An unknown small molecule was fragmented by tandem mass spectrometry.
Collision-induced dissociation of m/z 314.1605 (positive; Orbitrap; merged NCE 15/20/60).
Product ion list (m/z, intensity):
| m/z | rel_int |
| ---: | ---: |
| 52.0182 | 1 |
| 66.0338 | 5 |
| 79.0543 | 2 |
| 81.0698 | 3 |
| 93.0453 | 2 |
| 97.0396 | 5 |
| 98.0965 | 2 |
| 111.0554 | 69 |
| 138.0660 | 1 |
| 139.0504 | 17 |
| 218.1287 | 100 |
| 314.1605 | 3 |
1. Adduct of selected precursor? [M+H]+
2. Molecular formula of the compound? C16H19N5O2
3. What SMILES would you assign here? Cc1cnc(C(=O)N2CCC(COc3ncccn3)CC2)cn1
